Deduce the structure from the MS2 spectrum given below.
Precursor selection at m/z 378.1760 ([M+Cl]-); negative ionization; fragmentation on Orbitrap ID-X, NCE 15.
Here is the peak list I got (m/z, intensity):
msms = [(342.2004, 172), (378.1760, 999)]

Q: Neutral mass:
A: 343.2071
Q: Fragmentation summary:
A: 342.2004 C17H26F2N3O2-
Q: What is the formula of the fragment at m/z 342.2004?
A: C17H26F2N3O2-
Q: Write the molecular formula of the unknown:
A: C17H27F2N3O2
Q: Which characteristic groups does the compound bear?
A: amide, alcohol, pyrazole
Q: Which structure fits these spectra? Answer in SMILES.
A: CC(C)Cn1ncc(C(=O)NCC2(O)CCCCCC2)c1C(F)F
